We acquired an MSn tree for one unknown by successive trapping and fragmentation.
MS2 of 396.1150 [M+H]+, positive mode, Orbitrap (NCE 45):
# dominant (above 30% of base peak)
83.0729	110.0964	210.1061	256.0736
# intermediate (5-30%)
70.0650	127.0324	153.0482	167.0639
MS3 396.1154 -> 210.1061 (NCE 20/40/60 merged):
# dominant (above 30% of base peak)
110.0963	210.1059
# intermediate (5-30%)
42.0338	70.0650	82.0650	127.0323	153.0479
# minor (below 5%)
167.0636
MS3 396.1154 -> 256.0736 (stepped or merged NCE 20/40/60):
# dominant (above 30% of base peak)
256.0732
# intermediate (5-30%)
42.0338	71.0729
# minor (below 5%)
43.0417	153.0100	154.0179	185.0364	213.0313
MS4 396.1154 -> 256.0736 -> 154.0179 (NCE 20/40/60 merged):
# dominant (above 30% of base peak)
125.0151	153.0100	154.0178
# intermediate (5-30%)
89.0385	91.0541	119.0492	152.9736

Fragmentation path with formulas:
C18H23ClN3O3S+ -(C8H7ClO3)-> C10H16N3S+
C18H23ClN3O3S+ -(C6H8N2S)-> C12H15ClNO3+ -(C4H8NO2)-> C8H7ClO+
- From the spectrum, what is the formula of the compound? C18H22ClN3O3S
- Output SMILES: COC(=O)c1ccc(OCCN2CCCC(c3nnc(C)s3)C2)c(Cl)c1
